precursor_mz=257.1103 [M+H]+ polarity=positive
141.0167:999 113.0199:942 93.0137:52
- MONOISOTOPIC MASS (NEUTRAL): 256.1023
- Write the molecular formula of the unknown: C12H14F2N2O2
- SMILES: c1(F)cccc(F)c1C(=O)N1CCOC(CN)C1
- Instrument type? Bruker timsTOF Pro 2
- Which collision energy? 60 eV
- Collision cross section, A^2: 151.8
